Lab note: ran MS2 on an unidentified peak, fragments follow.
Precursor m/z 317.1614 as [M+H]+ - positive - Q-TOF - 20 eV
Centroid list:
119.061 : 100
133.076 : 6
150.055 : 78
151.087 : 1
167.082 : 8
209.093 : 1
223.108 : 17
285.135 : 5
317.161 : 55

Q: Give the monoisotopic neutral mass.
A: 316.1535
Q: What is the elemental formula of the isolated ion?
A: C16H21N4O3+
Q: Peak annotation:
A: 223.108 C11H15N2O3+, 150.055 C8H8NO2+, 119.061 C7H7N2+
Q: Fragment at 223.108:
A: C11H15N2O3+
Q: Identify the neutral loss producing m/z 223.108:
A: C5H6N2
Q: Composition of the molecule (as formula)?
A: C16H20N4O3
Q: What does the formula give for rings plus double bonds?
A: 9
Q: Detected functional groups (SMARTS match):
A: amide; methoxy; pyridine; pyrrolidine; imidazole
Q: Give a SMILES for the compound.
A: COc1nc(C)ccc1C(=O)N1CC(OC)CC1c1ncc[nH]1
